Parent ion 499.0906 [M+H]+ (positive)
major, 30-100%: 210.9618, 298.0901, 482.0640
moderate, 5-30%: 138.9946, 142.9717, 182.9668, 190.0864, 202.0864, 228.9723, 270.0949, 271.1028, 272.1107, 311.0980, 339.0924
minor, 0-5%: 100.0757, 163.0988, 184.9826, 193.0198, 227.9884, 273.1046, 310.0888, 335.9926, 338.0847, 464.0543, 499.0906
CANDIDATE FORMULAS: C25H23ClN2O3S2 (-1.1 ppm), C16H16FN8O8P (+4.1 ppm), C23H19F4O6P (-4.4 ppm), C21H19FO13 (+4.7 ppm); 290 CHNOPSFCl formulas within 5 ppm
FORMULA: C25H23ClN2O3S2
SMILES: O=C1CC(c2ccc(N3CCOCC3)cc2)(c2ccsc2)NC(=O)C1Sc1ccccc1Cl
INSTRUMENT: Orbitrap ID-X
COLLISION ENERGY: 30% (normalized)
